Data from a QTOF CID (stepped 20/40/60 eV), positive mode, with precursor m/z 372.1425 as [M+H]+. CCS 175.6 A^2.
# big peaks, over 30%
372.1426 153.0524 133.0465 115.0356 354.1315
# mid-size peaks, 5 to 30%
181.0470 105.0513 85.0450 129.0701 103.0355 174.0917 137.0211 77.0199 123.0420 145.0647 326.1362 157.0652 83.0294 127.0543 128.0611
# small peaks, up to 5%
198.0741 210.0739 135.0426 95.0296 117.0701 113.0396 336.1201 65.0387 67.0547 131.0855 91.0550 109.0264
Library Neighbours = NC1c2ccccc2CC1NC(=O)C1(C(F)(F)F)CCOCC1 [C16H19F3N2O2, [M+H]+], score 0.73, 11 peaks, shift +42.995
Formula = C18H20F3NO4
Fragments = 354.1315 C18H19F3NO3+, 181.0470 C7H8F3O2+, 153.0524 C6H8F3O+, 133.0465 C6H7F2O+, 129.0701 C10H9+, 115.0356 C6H5F2+, 105.0513 C5H7F2+, 103.0355 C5H5F2+
Smiles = O=C(O)C1CN(C(=O)C2(C(F)(F)F)CCOCC2)CC1c1ccccc1
